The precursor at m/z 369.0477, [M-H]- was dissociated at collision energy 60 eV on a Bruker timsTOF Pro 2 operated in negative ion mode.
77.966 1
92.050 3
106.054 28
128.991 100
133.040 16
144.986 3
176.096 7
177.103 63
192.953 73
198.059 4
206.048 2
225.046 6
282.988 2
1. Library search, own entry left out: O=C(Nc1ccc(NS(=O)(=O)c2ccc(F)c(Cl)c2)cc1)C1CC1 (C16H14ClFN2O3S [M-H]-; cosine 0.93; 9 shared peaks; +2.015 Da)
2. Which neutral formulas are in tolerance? C16H16ClFN2O3S (-1.2 ppm), C17H9ClF2N6 (+1.2 ppm), C16H13ClF6O (-2.5 ppm), C11H16FN2O9P (-7.5 ppm), C9H10ClF3N8O3 (+9.0 ppm); 177 CHNOPSFCl formulas within 10 ppm
3. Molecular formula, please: C16H16ClFN2O3S
4. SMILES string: CC(C)C(=O)Nc1ccc(NS(=O)(=O)c2ccc(F)c(Cl)c2)cc1
